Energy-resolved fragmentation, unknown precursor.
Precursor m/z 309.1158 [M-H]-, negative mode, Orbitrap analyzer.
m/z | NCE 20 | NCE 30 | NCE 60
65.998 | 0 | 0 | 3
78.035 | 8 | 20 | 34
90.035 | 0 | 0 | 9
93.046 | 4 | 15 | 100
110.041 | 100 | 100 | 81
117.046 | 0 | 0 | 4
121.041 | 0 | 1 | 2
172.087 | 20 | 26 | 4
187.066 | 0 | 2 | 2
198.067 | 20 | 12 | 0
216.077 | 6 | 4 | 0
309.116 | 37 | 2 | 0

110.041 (C6H5FN-) is most intense at low collision energy but is overtaken by 93.046 (C5H5N2-) at high collision energy.
- Determine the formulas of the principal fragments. 198.067 C11H8N3O-; 172.087 C10H10N3-; 110.041 C6H5FN-; 93.046 C5H5N2-; 78.035 C5H4N-
- Which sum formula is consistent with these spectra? C17H15FN4O
- Structure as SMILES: CCc1c(C(=O)Nc2cccc(F)c2)cnn1-c1ccccn1
